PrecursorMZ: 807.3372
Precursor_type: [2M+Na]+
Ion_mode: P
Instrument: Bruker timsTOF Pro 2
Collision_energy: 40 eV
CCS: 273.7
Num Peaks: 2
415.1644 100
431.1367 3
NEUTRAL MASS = 392.1736
FORMULA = C23H24N2O4
